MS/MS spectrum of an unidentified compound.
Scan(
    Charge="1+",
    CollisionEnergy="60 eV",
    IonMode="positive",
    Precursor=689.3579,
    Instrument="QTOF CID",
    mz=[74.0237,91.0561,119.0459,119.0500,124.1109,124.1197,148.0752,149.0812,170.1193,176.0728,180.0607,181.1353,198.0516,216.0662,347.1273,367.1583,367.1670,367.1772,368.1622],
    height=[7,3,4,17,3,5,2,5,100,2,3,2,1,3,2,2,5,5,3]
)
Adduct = [2M+H]+
Neutral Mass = 344.1736
Precursor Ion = C38H49N4O8+
Fragments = 170.1193 C9H16NO2+, 119.0500 C8H7O+, 74.0237 C2H4NO2+
Formula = C19H24N2O4
Rdbe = 9
Groups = carboxylic acid, amide, benzene ring, pyrrolidine
Smiles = Cc1ccccc1C(=O)NCC(=O)N1C(C(=O)O)CC2CCCCC21
Name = 1-{2-[(2-methylphenyl)formamido]acetyl}-octahydro-1H-indole-2-carboxylic acid
